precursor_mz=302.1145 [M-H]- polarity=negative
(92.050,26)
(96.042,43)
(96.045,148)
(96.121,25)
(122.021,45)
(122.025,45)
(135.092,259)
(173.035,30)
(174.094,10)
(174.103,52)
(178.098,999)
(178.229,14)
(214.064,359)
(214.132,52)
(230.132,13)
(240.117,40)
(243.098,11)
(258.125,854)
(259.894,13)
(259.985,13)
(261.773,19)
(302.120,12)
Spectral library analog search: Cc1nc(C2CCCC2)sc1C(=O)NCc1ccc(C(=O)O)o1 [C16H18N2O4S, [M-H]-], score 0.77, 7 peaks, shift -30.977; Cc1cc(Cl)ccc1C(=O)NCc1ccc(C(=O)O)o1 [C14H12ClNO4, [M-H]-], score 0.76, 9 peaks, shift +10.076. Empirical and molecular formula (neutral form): C15H17N3O4. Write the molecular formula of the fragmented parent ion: C15H16N3O4-. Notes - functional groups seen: carboxylic acid, amide, furan, pyrimidine. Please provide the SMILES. CC(C)c1nc(C)ncc1C(=O)NCc1ccc(C(=O)O)o1. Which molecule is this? 5-({[2-methyl-4-(propan-2-yl)pyrimidin-5-yl]formamido}methyl)furan-2-carboxylic acid. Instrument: Bruker timsTOF Pro 2. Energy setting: stepped 20/40/60 eV. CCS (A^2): 190.1.
